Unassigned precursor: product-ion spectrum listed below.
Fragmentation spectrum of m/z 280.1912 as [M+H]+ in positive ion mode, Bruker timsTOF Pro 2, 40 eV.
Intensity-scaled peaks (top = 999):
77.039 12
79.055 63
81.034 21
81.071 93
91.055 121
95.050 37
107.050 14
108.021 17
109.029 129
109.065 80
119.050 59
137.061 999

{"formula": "C16H25NO3", "smiles": "CCCc1occc1C(=O)N1CCC(O)CC(C)(C)C1"}
